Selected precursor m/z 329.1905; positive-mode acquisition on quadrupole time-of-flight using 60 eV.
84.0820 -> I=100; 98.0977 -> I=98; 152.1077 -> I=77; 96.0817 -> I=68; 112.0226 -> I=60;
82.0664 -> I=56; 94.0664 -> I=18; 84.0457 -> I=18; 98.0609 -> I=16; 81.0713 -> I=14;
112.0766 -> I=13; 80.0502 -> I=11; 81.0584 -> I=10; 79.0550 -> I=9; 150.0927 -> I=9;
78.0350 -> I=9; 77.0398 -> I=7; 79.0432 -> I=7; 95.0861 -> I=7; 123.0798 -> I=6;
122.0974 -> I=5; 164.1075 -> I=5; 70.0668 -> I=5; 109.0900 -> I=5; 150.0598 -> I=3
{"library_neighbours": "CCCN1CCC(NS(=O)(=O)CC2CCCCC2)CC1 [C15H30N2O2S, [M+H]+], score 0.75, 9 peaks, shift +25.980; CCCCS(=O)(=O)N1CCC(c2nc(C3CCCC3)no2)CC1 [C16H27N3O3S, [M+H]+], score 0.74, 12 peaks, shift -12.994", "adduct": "[M+H]+", "candidate_formulas": "C21H25FO2 (-1.9 ppm), C16H28N2O3S (+3.5 ppm), C15H31Cl2FN2 (-4.9 ppm), C19H24F4 (+5.5 ppm), C9H25FN8O2S (+8.2 ppm); 33 CHNOPSFCl formulas within 10 ppm", "formula": "C16H28N2O3S", "diagnostic_ions": "84.0820 = tetrahydropyridinium (piperidine type)", "groups": "amide; sulfonamide; piperidine", "smiles": "C=C1CCN(C(=O)C2CCN(S(=O)(=O)CCCC)CC2)CC1", "name": "1-(butane-1-sulfonyl)-4-(4-methylidenepiperidine-1-carbonyl)piperidine"}
